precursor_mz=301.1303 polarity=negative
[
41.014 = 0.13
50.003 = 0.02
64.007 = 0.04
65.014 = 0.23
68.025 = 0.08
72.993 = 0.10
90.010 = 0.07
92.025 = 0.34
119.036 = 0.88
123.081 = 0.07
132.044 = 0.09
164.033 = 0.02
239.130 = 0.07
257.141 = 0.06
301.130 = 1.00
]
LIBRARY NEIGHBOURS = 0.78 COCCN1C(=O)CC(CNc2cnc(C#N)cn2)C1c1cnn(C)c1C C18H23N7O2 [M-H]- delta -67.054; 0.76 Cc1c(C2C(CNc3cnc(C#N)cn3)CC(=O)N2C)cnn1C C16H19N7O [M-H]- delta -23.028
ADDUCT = [M-H]-
NEUTRAL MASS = 302.1379
CANDIDATE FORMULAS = C13H20F2N4S (-0.3 ppm), C15H26O2S2 (+0.5 ppm), C15H18N4O3 (-1.0 ppm), C10H18F4N4O2 (+3.3 ppm); 18 CHNOPSFCl formulas within 5 ppm
FORMULA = C15H18N4O3
SMILES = C1CC(C2CCC(C(=O)O)O2)CCN1c1ncncc1C#N
NAME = (2R,5S)-5-[1-(5-cyanopyrimidin-4-yl)piperidin-4-yl]oxolane-2-carboxylic acid
INSTRUMENT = Orbitrap ID-X, MSn scans merged into one pseudo-MS2
COLLISION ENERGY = stepped or merged NCE 20/30/40/45/60
